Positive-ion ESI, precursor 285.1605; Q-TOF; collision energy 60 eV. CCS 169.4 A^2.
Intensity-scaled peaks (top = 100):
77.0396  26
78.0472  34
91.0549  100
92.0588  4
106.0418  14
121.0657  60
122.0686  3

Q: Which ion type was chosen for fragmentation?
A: [M+H]+
Q: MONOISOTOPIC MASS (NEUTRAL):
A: 284.1525
Q: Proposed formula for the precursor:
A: C17H21N2O2+
Q: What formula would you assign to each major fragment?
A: 121.0657 C8H9O+, 106.0418 C7H6O+, 91.0549 C7H7+, 78.0472 C6H6+, 77.0396 C6H5+
Q: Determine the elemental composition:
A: C17H20N2O2
Q: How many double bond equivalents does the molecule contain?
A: 9
Q: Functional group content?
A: methoxy, tertiary amine, benzene ring, pyridine, pyrrolidine
Q: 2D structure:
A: COc1cccc(CN2CCC(Oc3ccncc3)C2)c1
